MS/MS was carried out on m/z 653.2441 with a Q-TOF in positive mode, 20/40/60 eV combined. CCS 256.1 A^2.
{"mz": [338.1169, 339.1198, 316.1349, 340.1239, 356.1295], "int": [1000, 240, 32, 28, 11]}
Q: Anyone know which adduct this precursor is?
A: [2M+Na]+
Q: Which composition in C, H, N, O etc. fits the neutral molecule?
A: C18H18FNO3
Q: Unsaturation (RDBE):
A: 10
